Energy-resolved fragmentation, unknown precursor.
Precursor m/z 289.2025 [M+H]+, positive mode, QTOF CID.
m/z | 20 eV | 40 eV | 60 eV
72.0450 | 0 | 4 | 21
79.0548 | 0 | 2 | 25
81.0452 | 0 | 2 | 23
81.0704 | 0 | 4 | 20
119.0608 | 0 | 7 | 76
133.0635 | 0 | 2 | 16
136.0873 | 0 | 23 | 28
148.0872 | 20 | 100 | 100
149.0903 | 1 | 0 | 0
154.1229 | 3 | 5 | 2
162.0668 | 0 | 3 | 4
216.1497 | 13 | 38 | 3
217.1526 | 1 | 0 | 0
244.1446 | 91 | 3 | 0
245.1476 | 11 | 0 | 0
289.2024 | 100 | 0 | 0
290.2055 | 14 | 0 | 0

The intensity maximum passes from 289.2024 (C16H25N4O+) at low energy to 148.0872 (C8H10N3+) at high energy.
FRAGMENTS	244.1446 C14H18N3O+, 216.1497 C13H18N3+, 148.0872 C8H10N3+, 136.0873 C7H10N3+, 119.0608 C7H7N2+, 81.0704 C6H9+, 81.0452 C4H5N2+, 79.0548 C6H7+
FORMULA	C16H24N4O
SMILES	CN(C)C(=O)C1(CNc2ccnc(C3CC3)n2)CCCC1
